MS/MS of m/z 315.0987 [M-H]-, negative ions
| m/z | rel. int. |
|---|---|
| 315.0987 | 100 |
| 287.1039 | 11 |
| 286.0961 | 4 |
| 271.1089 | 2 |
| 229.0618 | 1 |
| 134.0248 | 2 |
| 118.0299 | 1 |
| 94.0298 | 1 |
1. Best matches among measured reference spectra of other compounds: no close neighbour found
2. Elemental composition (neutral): C16H16N2O5
3. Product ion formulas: 287.1039 C15H15N2O4-, 286.0961 C15H14N2O4-
4. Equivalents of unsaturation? 10
5. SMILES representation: COCCOc1cc(C(=O)Nc2ccc3c(c2)OCO3)ccn1
6. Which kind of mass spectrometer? Orbitrap ID-X
7. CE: 20% (normalized)
